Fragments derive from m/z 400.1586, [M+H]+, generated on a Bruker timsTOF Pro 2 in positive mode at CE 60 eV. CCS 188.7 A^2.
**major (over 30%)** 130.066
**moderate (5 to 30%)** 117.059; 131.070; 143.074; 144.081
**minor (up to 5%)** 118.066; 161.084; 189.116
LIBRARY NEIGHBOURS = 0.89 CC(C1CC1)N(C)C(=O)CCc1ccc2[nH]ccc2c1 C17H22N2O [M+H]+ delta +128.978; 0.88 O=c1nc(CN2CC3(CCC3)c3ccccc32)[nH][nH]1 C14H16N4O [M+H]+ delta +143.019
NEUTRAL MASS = 399.1504
CANDIDATE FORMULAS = C22H25NO4S (+2.2 ppm), C16H27F2NO6S (-3.5 ppm), C14H22ClN9O3 (-5.2 ppm), C15H27F6NS2 (+6.0 ppm), C17H29ClF2NO3P (-7.1 ppm); 115 CHNOPSFCl formulas within 10 ppm
FORMULA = C22H25NO4S
PRECURSOR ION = C22H26NO4S+
SMILES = CC1(C)Cc2cccc(S(=O)(=O)N3CC4(CCOCC4)c4ccccc43)c2O1
